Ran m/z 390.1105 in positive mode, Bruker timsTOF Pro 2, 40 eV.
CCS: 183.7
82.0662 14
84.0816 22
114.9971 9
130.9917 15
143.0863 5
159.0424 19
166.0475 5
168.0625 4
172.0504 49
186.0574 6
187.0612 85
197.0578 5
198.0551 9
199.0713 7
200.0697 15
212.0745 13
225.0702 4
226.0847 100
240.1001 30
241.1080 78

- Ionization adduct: [M+H]+
- Monoisotopic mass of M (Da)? 389.1021
- Possible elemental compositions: C11H13F6N7O2 (-0.7 ppm), C10H23N5O7S2 (-1.7 ppm), C16H18F3N3O3S (+2.9 ppm), C12H18F3N3O8 (-3.5 ppm); 149 CHNOPSFCl formulas within 10 ppm
- Write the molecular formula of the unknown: C16H18F3N3O3S
- Looking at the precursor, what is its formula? C16H19F3N3O3S+
- Fragment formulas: 240.1001 C13H13F3N+; 226.0847 C12H11F3N+; 197.0578 C11H8F3+; 159.0424 C8H6F3+; 84.0816 C5H10N+; 82.0662 C5H8N+
- Double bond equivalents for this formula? 8
- Connectivity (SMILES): CC1(C)CN(S(=O)(=O)c2c[nH]cn2)CC(c2cccc(C(F)(F)F)c2)O1
